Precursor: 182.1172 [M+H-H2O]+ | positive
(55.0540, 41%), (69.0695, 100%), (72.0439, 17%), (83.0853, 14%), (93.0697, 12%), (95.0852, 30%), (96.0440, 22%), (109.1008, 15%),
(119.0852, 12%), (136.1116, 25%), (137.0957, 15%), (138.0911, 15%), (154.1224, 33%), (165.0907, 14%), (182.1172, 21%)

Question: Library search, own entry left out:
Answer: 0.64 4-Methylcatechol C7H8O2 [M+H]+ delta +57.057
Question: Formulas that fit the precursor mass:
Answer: C10H17NO3 (-1.8 ppm)
Question: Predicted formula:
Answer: C10H17NO3
Question: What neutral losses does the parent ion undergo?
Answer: CO (carbon monoxide) to 154.1224; CH2O2 (formic acid (or H2O + CO)) to 136.1116
Question: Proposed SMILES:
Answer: CC(C)CC1CC(C(=O)O)CC(=O)N1
Question: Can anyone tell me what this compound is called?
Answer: 2-(2-methylpropyl)-6-oxopiperidine-4-carboxylic acid
Question: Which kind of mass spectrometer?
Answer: Orbitrap ID-X
Question: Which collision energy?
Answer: 30% (normalized)
